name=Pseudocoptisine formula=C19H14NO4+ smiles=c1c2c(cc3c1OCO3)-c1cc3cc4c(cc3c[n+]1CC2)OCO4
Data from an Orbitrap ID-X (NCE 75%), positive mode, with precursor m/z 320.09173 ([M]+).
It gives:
abundant [above 30% of base peak] at m/z 204.08083 [C15H10N+], 247.06271 [C16H9NO2+], 261.07840 [C17H11NO2+], 262.08624 [C17H12NO2+], 276.06570 [C17H10NO3+], 277.07373 [C17H11NO3+], 305.06851 [C18H11NO4+], 320.09155 [C19H14NO4+].
less abundant [5-30%] at m/z 203.07336 [C15H9N+], 205.08850 [C15H11N+], 206.09642, 219.06821 [C15H9NO+], 232.07567 [C16H10NO+], 233.08414 [C16H11NO+], 234.09158 [C16H12NO+], 248.07051 [C16H10NO2+], 263.09445 [C17H13NO2+], 264.10159 [C17H14NO2+], 290.08151 [C18H12NO3+], 292.09741 [C18H14NO3+].
